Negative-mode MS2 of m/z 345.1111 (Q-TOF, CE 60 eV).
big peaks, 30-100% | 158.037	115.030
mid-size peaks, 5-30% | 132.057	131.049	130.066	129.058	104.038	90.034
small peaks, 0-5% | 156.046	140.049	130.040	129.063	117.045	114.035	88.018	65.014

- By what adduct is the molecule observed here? [M-H]-
- Formulas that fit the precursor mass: C12H19ClF4N4O (+0.1 ppm), C13H17F3N6S (-1.1 ppm), C12H20Cl2N8 (-1.2 ppm), C18H14N6O2 (+1.6 ppm), C14H22ClF3O4 (+7.2 ppm); 89 CHNOPSFCl formulas within 10 ppm
- Formula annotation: C18H14N6O2
- Calculated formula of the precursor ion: C18H13N6O2-
- Major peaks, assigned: 140.049 C10H6N-; 130.066 C9H8N-; 130.040 C7H4N3-; 129.058 C9H7N-; 115.030 C7H3N2-; 104.038 C6H4N2-; 90.034 C6H4N-; 88.018 C6H2N-
- Which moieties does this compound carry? amide; benzene ring; pyridine; furan
- Structural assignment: Cc1nc(-c2ccco2)ccc1C(=O)Nc1cccc(-n2cnnn2)c1
